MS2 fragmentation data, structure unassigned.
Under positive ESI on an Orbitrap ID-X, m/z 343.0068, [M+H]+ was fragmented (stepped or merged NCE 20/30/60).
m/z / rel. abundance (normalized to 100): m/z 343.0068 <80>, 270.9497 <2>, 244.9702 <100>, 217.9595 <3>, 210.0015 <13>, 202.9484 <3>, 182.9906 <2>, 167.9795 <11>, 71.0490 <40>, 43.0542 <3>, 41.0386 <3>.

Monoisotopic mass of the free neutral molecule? 341.9997
Write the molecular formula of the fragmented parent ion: C14H13Cl2N2O2S+
Assign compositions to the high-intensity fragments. 244.9702 C9H7Cl2N2S+; 71.0490 C4H7O+
Interpret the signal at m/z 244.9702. C9H7Cl2N2S+
To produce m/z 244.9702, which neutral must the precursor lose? C5H6O2
Neutral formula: C14H12Cl2N2O2S
Index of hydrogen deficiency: 9
functional_groups: amide, benzene ring, thiazole, aryl chloride
Propose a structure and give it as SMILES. O=C(Nc1nc(-c2ccc(Cl)cc2Cl)cs1)C1CCCO1
